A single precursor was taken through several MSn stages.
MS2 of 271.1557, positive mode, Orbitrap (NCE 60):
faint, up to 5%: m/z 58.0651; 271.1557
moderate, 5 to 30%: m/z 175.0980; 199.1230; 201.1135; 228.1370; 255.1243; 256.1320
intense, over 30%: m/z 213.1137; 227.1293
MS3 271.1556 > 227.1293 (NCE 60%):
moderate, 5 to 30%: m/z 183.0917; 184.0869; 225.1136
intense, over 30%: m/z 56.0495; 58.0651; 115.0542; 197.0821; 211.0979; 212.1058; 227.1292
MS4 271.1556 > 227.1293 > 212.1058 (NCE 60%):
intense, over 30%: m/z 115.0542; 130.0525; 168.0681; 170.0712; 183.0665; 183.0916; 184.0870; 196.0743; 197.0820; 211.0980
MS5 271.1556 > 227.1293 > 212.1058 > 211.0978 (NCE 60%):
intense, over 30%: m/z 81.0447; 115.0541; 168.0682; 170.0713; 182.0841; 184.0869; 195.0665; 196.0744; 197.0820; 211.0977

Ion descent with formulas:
C15H19N4O+ -(C2H4O)-> C13H15N4+ -(CH3)-> C12H12N4+ -(H)-> C12H11N4+
Question: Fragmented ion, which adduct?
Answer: [M+H-H2O]+
Question: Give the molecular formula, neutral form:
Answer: C15H20N4O2
Question: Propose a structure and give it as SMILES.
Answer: CNCCN(C)C(=O)c1cn[nH]c1-c1ccc(OC)cc1
